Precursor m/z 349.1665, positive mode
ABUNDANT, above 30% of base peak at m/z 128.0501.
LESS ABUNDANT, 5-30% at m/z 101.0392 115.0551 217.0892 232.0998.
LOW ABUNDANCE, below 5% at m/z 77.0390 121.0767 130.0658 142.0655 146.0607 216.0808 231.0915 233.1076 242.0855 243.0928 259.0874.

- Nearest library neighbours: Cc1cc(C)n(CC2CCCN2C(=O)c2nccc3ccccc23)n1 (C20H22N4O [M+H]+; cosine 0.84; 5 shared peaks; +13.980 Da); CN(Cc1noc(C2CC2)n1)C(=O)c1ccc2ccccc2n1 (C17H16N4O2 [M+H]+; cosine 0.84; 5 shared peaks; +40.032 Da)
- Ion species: [M+H]+
- Formula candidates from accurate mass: C20H20N4O2 (+1.7 ppm), C9H23ClF2N8O2 (-2.4 ppm), C17H24ClF3N2 (+3.5 ppm), C19H24O6 (+5.6 ppm); 64 CHNOPSFCl formulas within 10 ppm
- Top-ranked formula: C20H20N4O2
- Precursor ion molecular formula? C20H21N4O2+
- What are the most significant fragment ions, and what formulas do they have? 232.0998 C16H12N2+; 128.0501 C9H6N+; 115.0551 C9H7+
- How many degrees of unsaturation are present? 13
- Top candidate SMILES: CN(C)Cc1ccc(C(N)=O)cc1NC(=O)c1nccc2ccccc12
- MS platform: Bruker timsTOF Pro 2
- Which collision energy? 60 eV
- Collision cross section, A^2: 188.0
